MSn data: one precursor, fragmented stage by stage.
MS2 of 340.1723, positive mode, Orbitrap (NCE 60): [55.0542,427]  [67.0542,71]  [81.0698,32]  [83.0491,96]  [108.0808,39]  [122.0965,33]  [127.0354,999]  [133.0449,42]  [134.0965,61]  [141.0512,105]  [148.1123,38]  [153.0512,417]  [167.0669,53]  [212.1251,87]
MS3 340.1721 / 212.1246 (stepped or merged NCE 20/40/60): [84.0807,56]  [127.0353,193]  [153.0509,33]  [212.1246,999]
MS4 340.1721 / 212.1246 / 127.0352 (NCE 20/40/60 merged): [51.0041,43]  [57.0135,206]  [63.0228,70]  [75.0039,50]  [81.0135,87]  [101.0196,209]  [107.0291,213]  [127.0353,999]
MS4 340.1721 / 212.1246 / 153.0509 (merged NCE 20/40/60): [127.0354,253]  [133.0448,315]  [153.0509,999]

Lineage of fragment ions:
C18H24F2NO3+, minus C6H8O3 gives C12H16F2N+, minus C5H11N gives C7H5F2+
C18H24F2NO3+, minus C6H8O3 gives C12H16F2N+, minus C3H9N gives C9H7F2+
1. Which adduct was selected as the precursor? [M+H]+
2. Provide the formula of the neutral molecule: C18H23F2NO3
3. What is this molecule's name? 1-{4-[(2,5-difluorophenyl)methyl]piperidin-1-yl}-2-hydroxy-2-(1-hydroxycyclobutyl)ethan-1-one
4. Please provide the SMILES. O=C(C(O)C1(O)CCC1)N1CCC(Cc2cc(F)ccc2F)CC1
